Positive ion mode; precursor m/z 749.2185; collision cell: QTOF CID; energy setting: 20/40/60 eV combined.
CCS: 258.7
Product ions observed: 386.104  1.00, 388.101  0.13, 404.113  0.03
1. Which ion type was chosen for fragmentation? [2M+Na]+
2. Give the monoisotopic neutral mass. 363.1150
3. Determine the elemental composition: C18H19ClFN3O2
4. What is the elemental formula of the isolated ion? C36H38Cl2F2N6NaO4+
5. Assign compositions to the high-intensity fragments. 386.104 C18H19ClFN3NaO2+
